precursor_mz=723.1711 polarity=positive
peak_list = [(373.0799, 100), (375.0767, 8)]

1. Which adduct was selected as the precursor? [2M+Na]+
2. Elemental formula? C17H16F2N2O2S
3. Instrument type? Bruker timsTOF Pro 2
4. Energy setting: 20 eV
5. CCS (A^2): 249.7
